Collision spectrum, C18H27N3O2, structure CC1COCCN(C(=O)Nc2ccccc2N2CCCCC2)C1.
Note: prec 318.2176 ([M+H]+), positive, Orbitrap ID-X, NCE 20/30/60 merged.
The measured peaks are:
69.0696 62 C5H9+
70.0284 86 C3H4NO+
116.1069 44 C6H14NO+
119.0601 184 C7H7N2+
135.0551 114 C7H7N2O+
147.0551 493 C8H7N2O+
203.1178 999 C12H15N2O+
318.2174 94 C18H28N3O2+
